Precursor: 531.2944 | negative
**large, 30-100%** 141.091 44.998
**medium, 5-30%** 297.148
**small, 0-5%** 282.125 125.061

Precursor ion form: [M+HCOO]-. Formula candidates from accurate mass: C27H44F2O3S (-3.5 ppm), C29H42O6 (-4.0 ppm), C20H44F2N6OS2 (-5.0 ppm); 60 CHNOPSFCl formulas within 5 ppm. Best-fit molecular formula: C29H42O6. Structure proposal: CC12CCC(=O)C=C1CCC1C2C(O)CC2(C)C1CCC2(O)C(=O)COC(=O)CCC1CCCC1. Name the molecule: Hydrocortisone cypionate. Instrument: Orbitrap ID-X. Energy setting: NCE 60.
